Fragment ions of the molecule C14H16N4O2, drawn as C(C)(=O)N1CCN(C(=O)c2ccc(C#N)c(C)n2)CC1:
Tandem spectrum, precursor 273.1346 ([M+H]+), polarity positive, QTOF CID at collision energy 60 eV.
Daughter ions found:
62.0156 23; 63.0231 75; 90.0340 622; 117.0450 999; 144.0561 200
